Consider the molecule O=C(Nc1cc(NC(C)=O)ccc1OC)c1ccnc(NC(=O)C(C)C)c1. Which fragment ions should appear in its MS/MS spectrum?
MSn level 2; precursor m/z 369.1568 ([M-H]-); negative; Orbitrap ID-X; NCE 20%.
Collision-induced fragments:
| m/z | rel. int. |
|---|---|
| 205.061 | 2 |
| 299.114 | 12 |
| 337.130 | 3 |
| 354.133 | 4 |
| 369.156 | 100 |
